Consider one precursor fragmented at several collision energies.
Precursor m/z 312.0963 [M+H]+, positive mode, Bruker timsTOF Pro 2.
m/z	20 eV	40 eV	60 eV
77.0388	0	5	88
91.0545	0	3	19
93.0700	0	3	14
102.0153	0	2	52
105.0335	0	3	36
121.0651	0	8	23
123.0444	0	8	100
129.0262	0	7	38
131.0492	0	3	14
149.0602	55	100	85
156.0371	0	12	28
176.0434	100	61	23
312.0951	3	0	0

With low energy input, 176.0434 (C6H5F3N3+) is the prominent product ion; with high energy input, 123.0444 (C7H7O2+) is.
FRAGMENTS: 176.0434 C6H5F3N3+, 156.0371 C6H4F2N3+, 149.0602 C9H9O2+, 131.0492 C9H7O+, 129.0262 C5H3F2N2+, 123.0444 C7H7O2+, 121.0651 C8H9O+, 105.0335 C7H5O+
FORMULA: C14H12F3N3O2
SMILES: FC(F)(F)c1ccnc(NCc2ccc3c(c2)OCCO3)n1
